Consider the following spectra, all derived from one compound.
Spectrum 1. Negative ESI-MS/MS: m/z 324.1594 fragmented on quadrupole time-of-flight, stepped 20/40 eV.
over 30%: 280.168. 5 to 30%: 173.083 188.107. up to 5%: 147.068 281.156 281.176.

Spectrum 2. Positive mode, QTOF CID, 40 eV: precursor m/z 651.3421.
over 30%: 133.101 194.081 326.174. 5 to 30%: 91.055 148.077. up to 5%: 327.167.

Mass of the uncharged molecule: 325.1667 from 324.1594 as [M-H]-, 325.1674 from 651.3421 as [2M+H]+.
Give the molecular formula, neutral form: C20H23NO3. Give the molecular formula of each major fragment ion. from the [M-H]- precursor, 280.168 C19H22NO-; 188.107 C12H14NO-; 173.083 C11H11NO-; 147.068 C9H9NO-. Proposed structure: CC(C)C(c1ccccc1)N(C)C(=O)c1cccc(CC(=O)O)c1.
